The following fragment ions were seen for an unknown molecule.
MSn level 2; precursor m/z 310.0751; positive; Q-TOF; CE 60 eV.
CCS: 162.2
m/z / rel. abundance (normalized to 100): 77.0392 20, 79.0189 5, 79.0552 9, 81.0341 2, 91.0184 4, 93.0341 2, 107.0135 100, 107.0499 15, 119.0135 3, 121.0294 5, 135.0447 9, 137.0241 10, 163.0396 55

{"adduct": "[M+H]+", "formula": "C14H15NO5S", "smiles": "O=C(NC1(C(=O)O)CCSC1)c1cccc2c1OCCO2"}
